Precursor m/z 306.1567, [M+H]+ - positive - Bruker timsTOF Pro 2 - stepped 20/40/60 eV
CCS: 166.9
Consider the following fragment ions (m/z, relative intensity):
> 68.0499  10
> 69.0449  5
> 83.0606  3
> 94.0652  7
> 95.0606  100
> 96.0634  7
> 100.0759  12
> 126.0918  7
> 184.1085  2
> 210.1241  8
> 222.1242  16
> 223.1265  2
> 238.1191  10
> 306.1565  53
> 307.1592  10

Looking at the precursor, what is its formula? C14H20N5O3+. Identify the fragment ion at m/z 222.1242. C11H16N3O2+. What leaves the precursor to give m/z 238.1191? C3H4N2. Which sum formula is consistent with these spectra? C14H19N5O3. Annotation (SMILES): COC1CC(c2nc(C)no2)N(C(=O)C(C)n2cccn2)C1. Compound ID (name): 1-[4-methoxy-2-(3-methyl-1,2,4-oxadiazol-5-yl)pyrrolidin-1-yl]-2-(1H-pyrazol-1-yl)propan-1-one.
